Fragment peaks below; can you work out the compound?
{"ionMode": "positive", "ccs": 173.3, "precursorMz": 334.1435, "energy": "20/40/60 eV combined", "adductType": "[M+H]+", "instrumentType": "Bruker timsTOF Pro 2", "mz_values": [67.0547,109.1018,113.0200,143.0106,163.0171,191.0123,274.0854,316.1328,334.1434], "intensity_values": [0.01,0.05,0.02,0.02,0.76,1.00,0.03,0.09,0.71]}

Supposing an [M+H]+ ion, M works out to 334.1435 - 1.0073 = 333.1362 Da.
Of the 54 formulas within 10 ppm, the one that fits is C16H19F4NO2 (+3.1 ppm, RDBE 6).
Going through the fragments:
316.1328 C16H18F4NO+, loss of water (H2O)
163.0171 C7H3F4+, loss of C9H17NO2
109.1018 C8H13+, loss of C8H7F4NO2
This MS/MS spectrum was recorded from CC(C)C1(CO)CCN(C(=O)c2cc(F)cc(C(F)(F)F)c2)C1, which has the formula C16H19F4NO2.
A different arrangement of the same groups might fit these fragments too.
